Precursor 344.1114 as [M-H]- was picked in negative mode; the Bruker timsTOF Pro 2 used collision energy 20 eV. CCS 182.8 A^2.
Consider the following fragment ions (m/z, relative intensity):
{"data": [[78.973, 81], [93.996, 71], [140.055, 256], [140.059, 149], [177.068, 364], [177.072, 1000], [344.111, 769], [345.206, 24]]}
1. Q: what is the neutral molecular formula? C14H23N3O3S2
2. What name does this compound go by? 1-(1-methanesulfonylpiperidin-3-yl)-3-[1-(5-methylthiophen-2-yl)ethyl]urea
3. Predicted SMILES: Cc1ccc(C(C)NC(=O)NC2CCCN(S(C)(=O)=O)C2)s1
